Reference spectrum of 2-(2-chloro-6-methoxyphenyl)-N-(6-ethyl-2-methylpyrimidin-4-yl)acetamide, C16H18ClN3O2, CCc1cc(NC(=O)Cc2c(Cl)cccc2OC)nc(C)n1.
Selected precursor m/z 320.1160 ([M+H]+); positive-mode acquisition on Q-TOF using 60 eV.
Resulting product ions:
80.050;66 89.039;143[C7H5+] 91.055;46[C7H7+] 96.069;80 97.077;359 99.000;80[C5H4Cl+] 121.077;82[C7H9N2+] 122.074;33 123.080;635[C8H11O+] 125.016;630[C7H6Cl+] 138.103;999[C7H12N3+] 155.027;39[C8H8ClO+]
CCS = 176.7
